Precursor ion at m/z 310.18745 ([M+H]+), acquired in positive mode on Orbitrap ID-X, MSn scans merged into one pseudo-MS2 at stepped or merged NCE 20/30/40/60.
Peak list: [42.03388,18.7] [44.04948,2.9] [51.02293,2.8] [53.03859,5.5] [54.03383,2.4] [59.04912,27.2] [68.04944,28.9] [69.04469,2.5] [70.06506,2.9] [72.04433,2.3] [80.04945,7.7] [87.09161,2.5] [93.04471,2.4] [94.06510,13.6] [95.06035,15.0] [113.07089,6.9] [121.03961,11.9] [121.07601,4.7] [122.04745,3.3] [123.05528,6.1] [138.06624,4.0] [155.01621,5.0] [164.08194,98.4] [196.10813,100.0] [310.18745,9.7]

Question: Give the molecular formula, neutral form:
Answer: C14H23N5O3
Question: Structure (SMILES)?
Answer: Cc1c(NC(=O)N2CCNC(=O)C2C)c(C)nn1CCOC
